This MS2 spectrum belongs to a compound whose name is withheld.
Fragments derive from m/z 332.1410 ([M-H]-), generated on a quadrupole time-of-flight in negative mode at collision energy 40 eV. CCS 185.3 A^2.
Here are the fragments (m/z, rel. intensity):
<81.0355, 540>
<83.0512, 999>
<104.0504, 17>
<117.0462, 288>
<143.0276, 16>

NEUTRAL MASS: 333.1477
PRECURSOR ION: C20H18N3O2-
FRAGMENTS: 117.0462 C7H5N2-, 83.0512 C5H7O-, 81.0355 C5H5O-
FORMULA: C20H19N3O2
RDBE: 13
GROUPS: amide, lactam, nitrile, benzene ring
SMILES: N#Cc1cccc(NC(=O)C(c2ccccc2)N2CCCCC2=O)c1
